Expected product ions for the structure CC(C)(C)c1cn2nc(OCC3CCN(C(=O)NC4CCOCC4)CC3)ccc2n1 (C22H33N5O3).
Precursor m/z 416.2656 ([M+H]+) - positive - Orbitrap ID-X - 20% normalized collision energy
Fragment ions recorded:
192.1131 100
98.0963 41
416.2656 35
225.1600 10
